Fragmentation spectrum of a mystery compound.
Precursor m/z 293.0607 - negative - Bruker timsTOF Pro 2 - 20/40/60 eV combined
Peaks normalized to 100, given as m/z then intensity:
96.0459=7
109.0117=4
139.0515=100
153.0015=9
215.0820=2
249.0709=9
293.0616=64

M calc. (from [M-H]-): 293.0607 + 1.0073 = 294.0680 Da
Formula: C13H14N2O4S, +1.9 ppm, RDBE 8 (one of 56 candidates at 10 ppm).
Here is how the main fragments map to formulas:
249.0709 C12H13N2O2S-, loss of carbon dioxide (CO2)
153.0015 C7H5O2S-, loss of C6H8N2O2
139.0515 C6H7N2O2-, loss of C7H6O2S
109.0117 C6H5S-, loss of C7H8N2O4
96.0459 C5H6NO-, loss of C8H7NO3S
Fragmentation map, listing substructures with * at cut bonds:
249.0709 *CC(NC(=O)c1c(C)noc1C)c1cccs1
153.0015 *C(CC(=O)O)c1cccs1
139.0515 *NC(=O)c1c(C)noc1C
109.0117 *CC(*)c1cccs1
So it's Cc1noc(C)c1C(=O)NC(CC(=O)O)c1cccs1, which fits C13H14N2O4S.
